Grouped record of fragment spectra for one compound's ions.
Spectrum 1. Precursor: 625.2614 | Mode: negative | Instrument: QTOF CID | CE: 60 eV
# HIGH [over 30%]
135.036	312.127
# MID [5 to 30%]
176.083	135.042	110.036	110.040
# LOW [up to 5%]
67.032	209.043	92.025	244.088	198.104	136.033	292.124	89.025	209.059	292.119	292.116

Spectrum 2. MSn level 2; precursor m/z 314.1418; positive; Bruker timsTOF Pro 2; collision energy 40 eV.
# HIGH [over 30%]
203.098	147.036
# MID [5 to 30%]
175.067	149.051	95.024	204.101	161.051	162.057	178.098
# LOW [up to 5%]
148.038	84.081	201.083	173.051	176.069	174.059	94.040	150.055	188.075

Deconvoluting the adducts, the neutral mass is 313.1343 from 625.2614 as [2M-H]-; 313.1345 from 314.1418 as [M+H]+.
1. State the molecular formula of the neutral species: C16H16FN5O
2. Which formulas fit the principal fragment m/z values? from the [2M-H]- precursor, 312.127 C16H15FN5O-, 176.083 C9H10N3O-, 135.036 C7H4FN2-, 110.040 C6H5FN-, 110.036 C4H4N3O-
3. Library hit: N-[1-(4-cyano-2-fluorophenyl)piperidin-3-yl]-1H-pyrazole-3-carboxamide
4. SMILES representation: N#Cc1ccc(N2CCCC(NC(=O)c3cc[nH]n3)C2)c(F)c1
